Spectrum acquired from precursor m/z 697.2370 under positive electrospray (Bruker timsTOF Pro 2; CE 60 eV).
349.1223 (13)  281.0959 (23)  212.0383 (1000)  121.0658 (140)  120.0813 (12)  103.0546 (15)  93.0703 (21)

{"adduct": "[2M+H]+", "formula": "C17H20N2O4S", "precursor_ion": "C34H41N4O8S2+", "fragments": "212.0383 C9H10NO3S+; 121.0658 C8H9O+", "rdbe": "9", "smiles": "Cc1cc(S(N)(=O)=O)cc(C(=O)N2CCCC2c2ccco2)c1C"}
